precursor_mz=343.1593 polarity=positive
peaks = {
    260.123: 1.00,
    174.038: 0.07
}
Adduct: [M+H]+
Formula: C18H22N4OS
Name: N-cyclopropyl-4-[(2-phenyl-1,3-thiazol-4-yl)methyl]piperazine-1-carboxamide
Smiles: O=C(NC1CC1)N1CCN(Cc2csc(-c3ccccc3)n2)CC1
Instrument: Bruker timsTOF Pro 2
Collision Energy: 20 eV
Ccs: 184.0
